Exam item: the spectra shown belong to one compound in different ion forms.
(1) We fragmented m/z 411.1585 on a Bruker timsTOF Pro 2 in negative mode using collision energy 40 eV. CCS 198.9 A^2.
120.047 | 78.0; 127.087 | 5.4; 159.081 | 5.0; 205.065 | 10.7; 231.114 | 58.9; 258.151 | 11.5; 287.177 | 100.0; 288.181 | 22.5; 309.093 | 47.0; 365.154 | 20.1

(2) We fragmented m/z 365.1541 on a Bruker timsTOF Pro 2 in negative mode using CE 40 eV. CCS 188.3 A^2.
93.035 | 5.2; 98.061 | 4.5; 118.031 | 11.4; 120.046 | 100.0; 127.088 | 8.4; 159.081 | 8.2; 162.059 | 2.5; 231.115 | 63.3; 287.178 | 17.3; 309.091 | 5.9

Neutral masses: 366.1603 from 411.1585 as [M+HCOO]-; 366.1614 from 365.1541 as [M-H]-.
{"formula": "C18H26N2O4S", "fragments": "from the [M+HCOO]- precursor, 365.154 C18H25N2O4S-, 309.093 C14H17N2O4S-, 287.177 C17H23N2O2-, 231.114 C13H15N2O2-, 120.047 C7H6NO-", "smiles": "CC1(C)CC(NC(=O)C2CCCN(S(C)(=O)=O)C2)c2ccccc2O1"}
